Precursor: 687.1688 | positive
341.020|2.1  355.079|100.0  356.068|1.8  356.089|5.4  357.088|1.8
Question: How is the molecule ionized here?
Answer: [2M+Na]+
Question: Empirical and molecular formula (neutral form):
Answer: C13H12F4N4O2
Question: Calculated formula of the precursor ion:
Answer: C26H24F8N8NaO4+
Question: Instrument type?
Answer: Bruker timsTOF Pro 2
Question: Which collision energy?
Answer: 40 eV
Question: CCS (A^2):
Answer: 240.9
